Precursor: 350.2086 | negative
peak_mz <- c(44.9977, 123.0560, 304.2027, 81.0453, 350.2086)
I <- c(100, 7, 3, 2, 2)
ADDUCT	[M+HCOO]-
NEUTRAL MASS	305.2103
CANDIDATE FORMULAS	C17H27N3O2 (+0.2 ppm), C10H27N9S (-2.0 ppm), C14H28FN3O3 (-3.5 ppm); 4 CHNOPSFCl formulas within 5 ppm
FORMULA	C17H27N3O2
PRECURSOR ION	C18H28N3O4-
SMILES	Cn1nccc1C1(O)CN(C(=O)CCCC2CCCCC2)C1
INSTRUMENT	Orbitrap ID-X
COLLISION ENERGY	stepped or merged NCE 15/20/60
